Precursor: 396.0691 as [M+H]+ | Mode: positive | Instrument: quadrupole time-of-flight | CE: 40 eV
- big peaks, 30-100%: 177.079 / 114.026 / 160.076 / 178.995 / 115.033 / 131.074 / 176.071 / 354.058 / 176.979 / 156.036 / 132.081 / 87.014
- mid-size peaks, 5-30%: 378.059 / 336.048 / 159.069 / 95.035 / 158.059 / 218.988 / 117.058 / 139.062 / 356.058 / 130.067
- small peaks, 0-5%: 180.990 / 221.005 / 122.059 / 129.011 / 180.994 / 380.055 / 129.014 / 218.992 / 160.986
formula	C16H17N3O5S2
smiles	CC(=O)Nc1nc(C)c(S(=O)(=O)N2CCCc3cc(C(=O)O)ccc32)s1
